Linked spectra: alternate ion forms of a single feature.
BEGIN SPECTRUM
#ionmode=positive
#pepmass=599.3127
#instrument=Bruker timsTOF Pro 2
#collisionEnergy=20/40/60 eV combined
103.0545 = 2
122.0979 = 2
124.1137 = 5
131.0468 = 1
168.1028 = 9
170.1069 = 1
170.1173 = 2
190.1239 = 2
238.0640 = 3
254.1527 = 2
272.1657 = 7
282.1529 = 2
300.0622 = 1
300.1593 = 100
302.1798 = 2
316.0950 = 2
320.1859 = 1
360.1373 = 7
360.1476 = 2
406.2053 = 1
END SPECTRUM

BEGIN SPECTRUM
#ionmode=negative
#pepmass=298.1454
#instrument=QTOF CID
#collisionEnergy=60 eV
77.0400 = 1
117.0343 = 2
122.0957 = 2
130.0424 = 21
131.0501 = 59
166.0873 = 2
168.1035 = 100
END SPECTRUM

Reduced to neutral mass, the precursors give 299.1527 from 599.3127 as [2M+H]+; 299.1527 from 298.1454 as [M-H]-.
Q: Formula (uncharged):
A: C18H21NO3
Q: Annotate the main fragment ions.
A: from the [M-H]- precursor, 168.1035 C9H14NO2-; 131.0501 C9H7O-; 130.0424 C9H6O-
Q: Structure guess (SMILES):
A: O=C(O)C1CC2CCCCC2N1C(=O)C1Cc2ccccc21
